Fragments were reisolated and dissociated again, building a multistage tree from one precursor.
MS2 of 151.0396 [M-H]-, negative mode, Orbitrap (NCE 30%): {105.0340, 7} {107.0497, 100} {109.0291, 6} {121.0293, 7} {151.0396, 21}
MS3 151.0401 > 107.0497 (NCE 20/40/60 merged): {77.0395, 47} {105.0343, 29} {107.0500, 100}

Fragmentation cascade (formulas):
C8H7O3- -(CO2)-> C7H7O-
- Which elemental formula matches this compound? C8H8O3
- Class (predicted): Benzenoids > Benzene and substituted derivatives > Benzoic acids and derivatives
- Inferred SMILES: O=C(O)c1ccccc1CO
- What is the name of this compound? 2-(HYDROXYMETHYL)BENZOIC ACID
